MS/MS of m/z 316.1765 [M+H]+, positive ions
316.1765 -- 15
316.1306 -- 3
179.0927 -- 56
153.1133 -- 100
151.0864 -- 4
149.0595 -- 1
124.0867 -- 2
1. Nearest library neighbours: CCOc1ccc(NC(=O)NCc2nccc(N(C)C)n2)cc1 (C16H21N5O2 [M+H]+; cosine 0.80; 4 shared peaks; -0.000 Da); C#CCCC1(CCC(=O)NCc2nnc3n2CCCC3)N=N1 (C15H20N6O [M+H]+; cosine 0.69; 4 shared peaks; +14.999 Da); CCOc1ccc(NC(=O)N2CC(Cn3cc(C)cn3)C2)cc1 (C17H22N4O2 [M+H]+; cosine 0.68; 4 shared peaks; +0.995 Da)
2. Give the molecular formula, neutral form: C16H21N5O2
3. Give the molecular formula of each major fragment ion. 179.0927 C8H11N4O+, 153.1133 C7H13N4+, 151.0864 C8H11N2O+
4. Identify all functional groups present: methoxy; urea; benzene ring; pyrimidine
5. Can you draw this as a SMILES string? COc1ccc(NC(=O)NCc2nccc(N(C)C)n2)c(C)c1
6. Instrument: Orbitrap ID-X
7. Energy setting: 20% (normalized)
